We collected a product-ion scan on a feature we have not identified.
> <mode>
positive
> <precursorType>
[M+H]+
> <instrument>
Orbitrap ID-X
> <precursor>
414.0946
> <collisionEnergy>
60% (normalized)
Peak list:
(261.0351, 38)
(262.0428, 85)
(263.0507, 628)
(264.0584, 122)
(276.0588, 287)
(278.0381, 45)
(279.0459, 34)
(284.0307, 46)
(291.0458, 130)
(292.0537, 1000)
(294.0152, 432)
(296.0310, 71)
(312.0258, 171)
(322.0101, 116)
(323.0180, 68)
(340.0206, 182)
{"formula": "C20H19N3O3S2", "smiles": "CC(C)(C)S(=O)(=O)c1cc2c(Nc3ccc4scnc4c3)ccnc2cc1O", "name": "4-(benzo[d]thiazol-5-ylamino)-6-(tert-butylsulfonyl)quinolin-7-ol"}
